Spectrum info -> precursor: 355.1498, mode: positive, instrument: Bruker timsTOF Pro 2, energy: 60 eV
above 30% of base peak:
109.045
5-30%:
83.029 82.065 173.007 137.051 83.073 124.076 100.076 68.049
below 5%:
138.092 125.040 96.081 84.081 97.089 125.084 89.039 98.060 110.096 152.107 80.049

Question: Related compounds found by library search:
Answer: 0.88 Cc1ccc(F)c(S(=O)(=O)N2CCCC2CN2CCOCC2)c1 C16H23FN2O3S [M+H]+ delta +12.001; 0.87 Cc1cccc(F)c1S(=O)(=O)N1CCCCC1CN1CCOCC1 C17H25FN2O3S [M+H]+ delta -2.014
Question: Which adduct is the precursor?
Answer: [M+H]+
Question: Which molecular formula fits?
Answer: C17H23FN2O3S
Question: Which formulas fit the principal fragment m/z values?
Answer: 173.007 C7H6FO2S+; 124.076 C7H10NO+; 109.045 C7H6F+; 83.073 C5H9N+; 82.065 C5H8N+
Question: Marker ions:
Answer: 109.045 = fluorobenzyl, 84.081 = tetrahydropyridinium (piperidine type)
Question: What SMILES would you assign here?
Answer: Cc1cccc(F)c1S(=O)(=O)N1CCCC(N2CCCCC2=O)C1
